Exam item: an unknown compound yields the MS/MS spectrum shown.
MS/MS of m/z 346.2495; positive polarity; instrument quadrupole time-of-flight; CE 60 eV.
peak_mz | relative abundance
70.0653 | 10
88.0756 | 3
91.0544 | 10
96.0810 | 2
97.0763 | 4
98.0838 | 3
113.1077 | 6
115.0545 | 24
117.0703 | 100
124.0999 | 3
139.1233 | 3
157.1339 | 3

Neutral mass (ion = [M+H]+): 346.2495 - 1.0073 = 345.2422 Da.
Q: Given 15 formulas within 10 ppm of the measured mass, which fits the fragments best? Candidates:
C13H31N9S -0.3 ppm, 24%
C20H31N3O2 +1.7 ppm, 100%
C13H28FN9O +6.2 ppm, 27%
C16H27N9 +9.5 ppm, 97%
C25H31N -9.9 ppm, 86%
Chosen: C20H31N3O2. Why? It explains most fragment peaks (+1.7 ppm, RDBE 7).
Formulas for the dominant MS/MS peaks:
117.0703 C9H9+, loss of C11H23N3O2
115.0545 C9H7+, loss of C11H25N3O2
113.1077 C6H13N2+, loss of C14H19NO2
91.0544 C7H7+, loss of C13H25N3O2; benzyl/tropylium
70.0653 C4H8N+, loss of C16H24N2O2
Assign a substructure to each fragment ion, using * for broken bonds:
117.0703 *C1CCc2ccccc21
115.0545 *C1CCc2ccccc21
113.1077 *CN1CCN(C)CC1
91.0544 *Cc1ccccc1*
This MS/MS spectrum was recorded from CN1CCN(CC(O)CN(C)C(=O)CC2CCc3ccccc32)CC1, which has the formula C20H31N3O2.
